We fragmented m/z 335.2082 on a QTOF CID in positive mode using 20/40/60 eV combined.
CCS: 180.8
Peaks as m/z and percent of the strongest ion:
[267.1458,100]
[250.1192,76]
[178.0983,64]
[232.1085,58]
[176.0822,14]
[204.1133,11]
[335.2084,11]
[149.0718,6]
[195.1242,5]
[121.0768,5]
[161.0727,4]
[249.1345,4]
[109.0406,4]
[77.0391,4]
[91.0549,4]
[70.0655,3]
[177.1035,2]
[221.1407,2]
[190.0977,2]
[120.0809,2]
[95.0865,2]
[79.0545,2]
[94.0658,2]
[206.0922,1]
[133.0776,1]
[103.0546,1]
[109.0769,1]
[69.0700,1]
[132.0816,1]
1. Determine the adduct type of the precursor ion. [M+H]+
2. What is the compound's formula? C17H26N4O3
3. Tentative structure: CC(OC1CCCC1)C(=O)N1CCCC(c2cc(C(N)=O)[nH]n2)C1
